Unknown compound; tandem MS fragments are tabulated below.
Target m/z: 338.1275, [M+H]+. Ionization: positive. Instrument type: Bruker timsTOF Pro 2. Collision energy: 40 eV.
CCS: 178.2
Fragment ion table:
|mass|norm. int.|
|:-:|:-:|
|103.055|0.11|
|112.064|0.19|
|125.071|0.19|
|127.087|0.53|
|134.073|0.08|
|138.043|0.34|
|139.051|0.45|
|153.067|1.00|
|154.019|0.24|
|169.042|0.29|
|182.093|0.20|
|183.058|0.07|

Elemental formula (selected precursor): C16H21ClN3O3+. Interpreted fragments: 182.093 C8H12N3O2+; 169.042 C9H10ClO+; 153.067 C7H9N2O2+; 139.051 C6H7N2O2+; 127.087 C6H11N2O+; 125.071 C6H9N2O+; 112.064 C5H8N2O+; 103.055 C8H7+. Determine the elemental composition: C16H20ClN3O3. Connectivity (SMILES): COc1ccc(Cl)cc1CCNC(=O)c1c(C)nn(C)c1OC. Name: N-[2-(5-chloro-2-methoxyphenyl)ethyl]-5-methoxy-1,3-dimethyl-1H-pyrazole-4-carboxamide.
